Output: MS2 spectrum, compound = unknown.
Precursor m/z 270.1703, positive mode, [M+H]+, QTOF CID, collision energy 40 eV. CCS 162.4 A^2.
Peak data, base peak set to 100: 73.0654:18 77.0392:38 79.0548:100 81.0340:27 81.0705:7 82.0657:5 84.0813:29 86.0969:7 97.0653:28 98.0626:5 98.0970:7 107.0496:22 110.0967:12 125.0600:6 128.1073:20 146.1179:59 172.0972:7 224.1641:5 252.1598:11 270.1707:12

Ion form [M+H]+; neutral M computed as 270.1703 - 1.0073 = 269.1630.
Note: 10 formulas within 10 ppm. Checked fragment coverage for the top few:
C14H23NO4 +1.2 ppm, 91%
C15H19N5 -3.8 ppm, 48%
C8H24N5O3P +5.0 ppm, 64%
C15H24FNS +6.2 ppm, 48%
C12H20FN5O -8.0 ppm, 72%
Discriminating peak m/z 172.0972: C14H23NO4 explains as C8H14NO3+; C12H20FN5O has no candidate.
On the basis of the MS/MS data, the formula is C14H23NO4 (+1.2 ppm; 4 rings and double bonds).
How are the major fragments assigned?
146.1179 C7H16NO2+, loss of C7H8O2
128.1073 C7H14NO+, loss of C7H10O3
107.0496 C7H7O+, loss of C7H17NO3
97.0653 C6H9O+, loss of C8H15NO3
84.0813 C5H10N+, loss of C9H14O4
81.0340 C5H5O+, loss of C9H19NO3
79.0548 C6H7+, loss of C8H17NO4
77.0392 C6H5+, loss of C8H19NO4
73.0654 C4H9O+, loss of C10H15NO3
Substructures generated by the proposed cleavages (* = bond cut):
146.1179 *N1CC(CO)OC(C)(C)C1
128.1073 *CC1CN(*)CC(C)(C)O1
97.0653 *C1CC2CCC1O2
81.0340 *CC1CCC(*)O1
Verdict: CC1(C)CN(C(=O)C2CC3CCC2O3)CC(CO)O1 (formula C14H23NO4).
